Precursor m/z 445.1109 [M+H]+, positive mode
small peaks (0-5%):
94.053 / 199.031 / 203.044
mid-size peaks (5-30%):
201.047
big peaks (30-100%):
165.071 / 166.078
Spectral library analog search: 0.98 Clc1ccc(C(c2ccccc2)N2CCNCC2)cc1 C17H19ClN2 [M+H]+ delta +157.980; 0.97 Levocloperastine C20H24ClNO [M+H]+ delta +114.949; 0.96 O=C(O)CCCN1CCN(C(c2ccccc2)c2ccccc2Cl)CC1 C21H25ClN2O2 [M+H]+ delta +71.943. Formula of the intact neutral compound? C21H21ClN4O3S. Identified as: 1-[(3-chlorophenyl)(phenyl)methyl]-3-[5-(dimethylsulfamoyl)pyridin-2-yl]urea. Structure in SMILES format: CN(C)S(=O)(=O)c1ccc(NC(=O)NC(c2ccccc2)c2cccc(Cl)c2)nc1. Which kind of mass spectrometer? Bruker timsTOF Pro 2. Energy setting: 60 eV. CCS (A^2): 212.6.
